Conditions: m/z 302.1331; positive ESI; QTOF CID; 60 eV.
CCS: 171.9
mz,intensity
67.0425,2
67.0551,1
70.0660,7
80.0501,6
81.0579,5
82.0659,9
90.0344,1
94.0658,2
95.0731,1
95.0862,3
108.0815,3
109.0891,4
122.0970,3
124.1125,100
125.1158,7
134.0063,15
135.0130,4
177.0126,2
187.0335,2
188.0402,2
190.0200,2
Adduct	[M+H]+
Neutral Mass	301.1249
Formula	C16H19N3OS
Smiles	O=C(Nc1nccc2sccc12)C(C1CC1)N1CCCC1
